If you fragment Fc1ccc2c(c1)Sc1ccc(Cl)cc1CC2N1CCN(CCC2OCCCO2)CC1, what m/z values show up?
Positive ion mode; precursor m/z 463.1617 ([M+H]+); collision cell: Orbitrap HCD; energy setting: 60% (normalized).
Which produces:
HIGH: 228.040,263.009
MID: 99.091,230.029
LOW: 183.060,227.032
